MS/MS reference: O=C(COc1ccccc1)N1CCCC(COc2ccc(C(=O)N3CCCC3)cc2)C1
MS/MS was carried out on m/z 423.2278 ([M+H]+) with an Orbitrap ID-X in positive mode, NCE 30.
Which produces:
+++ (over 30%):
232.1333
++ (5 to 30%):
352.1541 / 370.1647
+ (up to 5%):
423.2278
